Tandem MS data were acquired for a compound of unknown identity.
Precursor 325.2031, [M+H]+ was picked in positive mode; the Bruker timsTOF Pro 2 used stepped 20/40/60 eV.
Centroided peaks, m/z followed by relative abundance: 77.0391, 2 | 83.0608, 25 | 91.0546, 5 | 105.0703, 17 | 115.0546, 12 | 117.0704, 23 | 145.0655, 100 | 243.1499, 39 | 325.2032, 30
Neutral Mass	324.1950
Formula	C19H24N4O
Rdbe	10
Groups	amide, tertiary amine, benzene ring, piperazine, imidazole
Smiles	N1(C)CCN(C(=O)c2ccc3c(c2)CCC3)CC1c1nccn1C
